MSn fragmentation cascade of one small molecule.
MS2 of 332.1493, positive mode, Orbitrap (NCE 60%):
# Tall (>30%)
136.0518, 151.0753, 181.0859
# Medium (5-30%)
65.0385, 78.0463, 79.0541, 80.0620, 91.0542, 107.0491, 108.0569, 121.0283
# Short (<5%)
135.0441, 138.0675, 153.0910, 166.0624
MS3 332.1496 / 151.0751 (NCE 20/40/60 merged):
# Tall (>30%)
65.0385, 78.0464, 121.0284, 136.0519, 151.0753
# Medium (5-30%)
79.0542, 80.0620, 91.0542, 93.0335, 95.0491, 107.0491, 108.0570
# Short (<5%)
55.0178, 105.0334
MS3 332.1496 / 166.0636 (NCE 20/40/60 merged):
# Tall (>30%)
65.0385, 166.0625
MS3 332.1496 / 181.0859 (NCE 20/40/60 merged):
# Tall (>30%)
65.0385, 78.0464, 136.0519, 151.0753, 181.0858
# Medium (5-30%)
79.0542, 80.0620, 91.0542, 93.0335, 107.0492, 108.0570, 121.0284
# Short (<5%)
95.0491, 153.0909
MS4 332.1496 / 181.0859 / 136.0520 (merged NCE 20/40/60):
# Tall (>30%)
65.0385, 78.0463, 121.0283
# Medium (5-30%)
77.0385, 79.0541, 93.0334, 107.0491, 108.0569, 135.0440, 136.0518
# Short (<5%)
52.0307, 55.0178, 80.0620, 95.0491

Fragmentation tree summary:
C18H22NO5+, minus C9H11NO3 gives C9H11O2+
C18H22NO5+, minus C9H12NO2 gives C9H10O3+
C18H22NO5+, minus C8H9NO2 gives C10H13O3+, minus C2H5O gives C8H8O2+
Q: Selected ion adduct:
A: [M+H]+
Q: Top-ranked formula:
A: C18H21NO5
Q: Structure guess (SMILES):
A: COc1cc(OC)c(OC)cc1CNCc1ccc2c(c1)OCO2
